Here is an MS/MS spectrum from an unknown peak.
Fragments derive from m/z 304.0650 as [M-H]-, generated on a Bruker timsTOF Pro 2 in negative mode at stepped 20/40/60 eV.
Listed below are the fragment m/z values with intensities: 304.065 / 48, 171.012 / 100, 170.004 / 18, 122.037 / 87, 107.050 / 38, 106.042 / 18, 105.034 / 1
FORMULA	C15H15NO4S
SMILES	C1CN(S(=O)(=O)c2cc(C)ccc2O)c2ccccc2O1
